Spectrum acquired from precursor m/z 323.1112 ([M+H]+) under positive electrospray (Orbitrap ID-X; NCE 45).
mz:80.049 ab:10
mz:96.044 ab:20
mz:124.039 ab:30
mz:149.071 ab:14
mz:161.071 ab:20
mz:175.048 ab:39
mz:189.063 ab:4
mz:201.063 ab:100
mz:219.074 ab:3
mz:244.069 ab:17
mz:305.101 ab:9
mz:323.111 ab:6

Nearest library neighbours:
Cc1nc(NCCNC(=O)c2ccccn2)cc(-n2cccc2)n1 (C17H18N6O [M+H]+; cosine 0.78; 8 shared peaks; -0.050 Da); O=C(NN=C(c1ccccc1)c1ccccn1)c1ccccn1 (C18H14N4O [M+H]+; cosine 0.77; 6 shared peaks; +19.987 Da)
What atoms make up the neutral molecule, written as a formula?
C15H13F3N4O
Exercise: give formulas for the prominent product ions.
201.063 C9H8F3N2+, 175.048 C7H6F3N2+, 161.071 C9H9N2O+
Identify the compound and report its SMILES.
c1(C(=O)NC2CN(c3cc(C(F)(F)F)ccn3)C2)ccccn1
